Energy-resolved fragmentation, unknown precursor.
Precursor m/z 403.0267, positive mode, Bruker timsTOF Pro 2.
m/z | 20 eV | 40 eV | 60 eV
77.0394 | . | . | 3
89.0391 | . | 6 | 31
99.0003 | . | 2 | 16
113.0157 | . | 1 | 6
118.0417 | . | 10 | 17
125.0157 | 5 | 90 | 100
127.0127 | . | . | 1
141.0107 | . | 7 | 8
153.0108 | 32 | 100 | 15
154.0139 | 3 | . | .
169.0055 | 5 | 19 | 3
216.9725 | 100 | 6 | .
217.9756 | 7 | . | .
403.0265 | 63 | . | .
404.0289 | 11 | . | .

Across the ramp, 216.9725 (C8H6ClO3S+) is the base peak at the low end and 125.0157 (C7H6Cl+) at the high end.
{"adduct": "[M+H]+", "formula": "C17H11ClN4O4S", "smiles": "N#Cc1cccc(-c2nnc(NS(=O)(=O)c3cc(Cl)cc4c3OCC4)o2)c1"}
